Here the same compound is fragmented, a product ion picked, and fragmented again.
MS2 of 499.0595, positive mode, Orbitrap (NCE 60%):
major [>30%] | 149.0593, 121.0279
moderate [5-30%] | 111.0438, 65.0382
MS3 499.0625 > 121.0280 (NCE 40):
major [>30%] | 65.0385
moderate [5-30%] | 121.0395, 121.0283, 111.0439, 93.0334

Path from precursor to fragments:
C21H24IO6+ -(C14H19IO4)-> C7H5O2+
1. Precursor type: [M+H]+
2. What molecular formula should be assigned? C21H23IO6
3. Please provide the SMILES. CCOc1ccc(C(=O)Oc2c(I)c(OCC)cc(OCC)c2C(C)=O)cc1
